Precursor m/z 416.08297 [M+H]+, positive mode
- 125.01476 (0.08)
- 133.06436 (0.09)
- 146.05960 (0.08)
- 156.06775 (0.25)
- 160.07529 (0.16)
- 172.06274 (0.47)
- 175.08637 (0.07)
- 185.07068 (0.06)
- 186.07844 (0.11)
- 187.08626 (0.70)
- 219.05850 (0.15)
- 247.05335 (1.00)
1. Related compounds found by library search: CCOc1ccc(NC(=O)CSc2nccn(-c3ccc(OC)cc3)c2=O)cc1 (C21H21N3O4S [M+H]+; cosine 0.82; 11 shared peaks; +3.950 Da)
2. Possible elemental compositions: C20H18ClN3O3S (-0.1 ppm), C13H9F4N9O3 (-1.8 ppm), C19H23Cl2NO3S (-4.5 ppm); 119 CHNOPSFCl formulas within 5 ppm
3. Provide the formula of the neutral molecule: C20H18ClN3O3S
4. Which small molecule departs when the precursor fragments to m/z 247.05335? C8H8ClNO
5. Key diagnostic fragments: 125.01476 = chlorobenzyl
6. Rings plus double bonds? 13
7. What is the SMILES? COc1ccc(-n2ccnc(SCC(=O)NCc3ccccc3Cl)c2=O)cc1
8. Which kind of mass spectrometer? Orbitrap ID-X
9. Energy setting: NCE 60%
